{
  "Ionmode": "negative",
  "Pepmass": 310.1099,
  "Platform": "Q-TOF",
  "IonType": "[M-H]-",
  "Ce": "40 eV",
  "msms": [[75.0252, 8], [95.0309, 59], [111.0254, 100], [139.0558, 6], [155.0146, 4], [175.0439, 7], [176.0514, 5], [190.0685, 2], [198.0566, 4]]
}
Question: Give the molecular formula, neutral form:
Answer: C15H18FNO5
Question: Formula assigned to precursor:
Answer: C15H17FNO5-
Question: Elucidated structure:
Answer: CCOc1c(F)cccc1C(=O)N1CCOC(CC(=O)O)C1
Question: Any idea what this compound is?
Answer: 2-[4-(2-ethoxy-3-fluorobenzoyl)morpholin-2-yl]acetic acid
